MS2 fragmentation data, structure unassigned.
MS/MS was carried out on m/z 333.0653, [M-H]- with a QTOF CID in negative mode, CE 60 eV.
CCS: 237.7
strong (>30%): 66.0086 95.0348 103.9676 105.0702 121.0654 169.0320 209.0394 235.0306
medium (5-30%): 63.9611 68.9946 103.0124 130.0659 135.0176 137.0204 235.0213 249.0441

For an [M-H]- ion, the uncharged species has mass 333.0653 + 1.0073 = 334.0726 Da.
Accurate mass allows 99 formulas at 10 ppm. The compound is C12H13F3N4O2S (+4.3 ppm, 7 rings plus double bonds).
My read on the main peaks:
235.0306 C9H7N4O2S-, loss of C3H5F3
169.0320 C8H9O2S-, loss of C4H3F3N4
105.0702 C8H9-, loss of C4H3F3N4O2S
66.0086 C2N3-, loss of C10H12F3NO2S
63.9611 O2S-, loss of C12H12F3N4
Proposed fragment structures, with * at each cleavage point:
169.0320 *S(=O)(=O)c1cc(C)ccc1C
105.0702 *c1cc(C)ccc1C
66.0086 *c1ncn(*)n1
Confirmed: Cc1ccc(C)c(S(=O)(=O)Nc2ncn(CC(F)(F)F)n2)c1 (C12H13F3N4O2S).
